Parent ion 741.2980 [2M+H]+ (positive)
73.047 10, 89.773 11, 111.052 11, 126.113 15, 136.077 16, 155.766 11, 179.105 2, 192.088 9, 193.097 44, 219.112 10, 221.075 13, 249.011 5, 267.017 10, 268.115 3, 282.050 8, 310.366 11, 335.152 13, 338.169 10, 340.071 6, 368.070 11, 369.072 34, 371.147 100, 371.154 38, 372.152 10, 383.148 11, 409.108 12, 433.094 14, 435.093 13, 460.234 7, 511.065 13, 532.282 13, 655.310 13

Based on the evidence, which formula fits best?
C19H19FN4O3
Any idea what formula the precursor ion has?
C38H39F2N8O6+
For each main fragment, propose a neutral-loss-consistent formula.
193.097 C10H13N2O2+
Compound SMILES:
Cc1ccc(-c2noc(C(C)Nc3cccc(OCC(N)=O)c3)n2)cc1F
MS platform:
Bruker timsTOF Pro 2
Energy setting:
stepped 20/40/60 eV
Collision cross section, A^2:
245.9
